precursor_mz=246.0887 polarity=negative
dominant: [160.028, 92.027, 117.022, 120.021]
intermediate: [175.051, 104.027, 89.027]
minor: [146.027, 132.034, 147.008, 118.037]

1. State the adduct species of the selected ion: [M-H]-
2. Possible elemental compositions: C12H13N3O3 (+1.2 ppm), C9H14FN3O4 (-3.5 ppm), C7H14ClN7O (+4.6 ppm), C10H18NO4P (-5.5 ppm), C11H18ClNO3 (-6.3 ppm); 14 CHNOPSFCl formulas within 10 ppm
3. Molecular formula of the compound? C12H13N3O3
4. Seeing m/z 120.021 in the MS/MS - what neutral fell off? C7H10O2
5. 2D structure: c1cc(OC)ccc1C(=O)Nc1nonc1CC
6. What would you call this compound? N-(4-ethyl-1,2,5-oxadiazol-3-yl)-4-methoxybenzamide
7. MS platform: Bruker timsTOF Pro 2
8. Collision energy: 40 eV
9. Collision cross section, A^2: 157.5
